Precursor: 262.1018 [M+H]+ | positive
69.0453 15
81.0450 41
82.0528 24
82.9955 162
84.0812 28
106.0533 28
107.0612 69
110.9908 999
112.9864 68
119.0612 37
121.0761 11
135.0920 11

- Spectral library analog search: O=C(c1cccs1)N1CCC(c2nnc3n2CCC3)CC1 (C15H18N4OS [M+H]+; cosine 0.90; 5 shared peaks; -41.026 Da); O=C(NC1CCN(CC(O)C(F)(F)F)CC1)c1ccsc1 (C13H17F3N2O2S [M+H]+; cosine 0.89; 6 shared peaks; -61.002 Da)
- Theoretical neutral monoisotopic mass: 261.0936
- Candidate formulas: C11H20NO2PS (-2.7 ppm), C12H20ClNOS (-3.4 ppm), C13H15N3OS (+3.6 ppm), C9H15N3O6 (-6.0 ppm); 23 CHNOPSFCl formulas within 10 ppm
- Best-fit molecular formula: C13H15N3OS
- Compound: 2-(1H-imidazol-2-yl)-1-(thiophene-2-carbonyl)piperidine
- Which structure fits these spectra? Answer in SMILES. O=C(c1cccs1)N1CCCCC1c1ncc[nH]1
- Instrument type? Bruker timsTOF Pro 2
- CE: 60 eV
- CCS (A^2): 156.9
